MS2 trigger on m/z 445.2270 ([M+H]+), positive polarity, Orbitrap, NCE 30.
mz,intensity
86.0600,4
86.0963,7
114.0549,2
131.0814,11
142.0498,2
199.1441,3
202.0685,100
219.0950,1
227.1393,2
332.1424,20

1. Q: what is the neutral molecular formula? C23H32N4O3S
2. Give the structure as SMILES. c1cc(C(C)NC(=O)C2CC(O)CN2C(=O)C(N)C(C)(C)C)ccc1-c1scnc1C
3. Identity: E3 ligase Ligand 1A
